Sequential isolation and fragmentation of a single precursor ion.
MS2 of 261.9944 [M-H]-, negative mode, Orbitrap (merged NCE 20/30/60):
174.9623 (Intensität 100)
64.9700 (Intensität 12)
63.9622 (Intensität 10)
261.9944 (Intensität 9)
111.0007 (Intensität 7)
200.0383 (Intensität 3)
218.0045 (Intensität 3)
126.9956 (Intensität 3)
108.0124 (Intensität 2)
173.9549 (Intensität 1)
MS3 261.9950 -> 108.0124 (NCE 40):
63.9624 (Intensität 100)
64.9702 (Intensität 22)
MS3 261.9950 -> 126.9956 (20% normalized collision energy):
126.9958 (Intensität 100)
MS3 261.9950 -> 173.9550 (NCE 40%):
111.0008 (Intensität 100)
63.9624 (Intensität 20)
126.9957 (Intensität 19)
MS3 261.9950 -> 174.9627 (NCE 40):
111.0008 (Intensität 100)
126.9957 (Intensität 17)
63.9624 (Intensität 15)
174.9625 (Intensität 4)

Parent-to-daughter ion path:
C9H9ClNO4S- -(C7H3ClO2)-> C2H6NO2S-
C9H9ClNO4S- -(C3H5NO3S)-> C6H4ClO-
C9H9ClNO4S- -(C3H6NO2)-> C6H3ClO2S-
C9H9ClNO4S- -(C3H5NO2)-> C6H4ClO2S-
1. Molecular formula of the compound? C9H10ClNO4S
2. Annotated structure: CN(C)S(=O)(=O)c1ccc(C(=O)O)cc1Cl
3. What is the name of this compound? 3-Chloro-4-(dimethylsulfamoyl)benzoic acid
